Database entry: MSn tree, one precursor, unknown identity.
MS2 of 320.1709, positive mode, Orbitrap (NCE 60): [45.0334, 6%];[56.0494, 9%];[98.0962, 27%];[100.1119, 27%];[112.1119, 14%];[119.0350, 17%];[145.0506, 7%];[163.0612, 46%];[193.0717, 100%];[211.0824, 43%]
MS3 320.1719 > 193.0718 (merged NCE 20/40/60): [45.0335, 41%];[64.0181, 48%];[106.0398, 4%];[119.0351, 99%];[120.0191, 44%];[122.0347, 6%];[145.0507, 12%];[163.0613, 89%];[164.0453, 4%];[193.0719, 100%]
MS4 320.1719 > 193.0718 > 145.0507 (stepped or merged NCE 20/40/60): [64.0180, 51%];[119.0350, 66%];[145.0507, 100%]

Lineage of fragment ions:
C15H22N5O3+ -(C7H13NO)-> C8H9N4O2+ -(CH4O2)-> C7H5N4+
ADDUCT: [M+H]+
FORMULA: C15H21N5O3
SMILES: O=C(Cn1cnc2c(cnn2CCO)c1=O)N1CCC(C)CC1
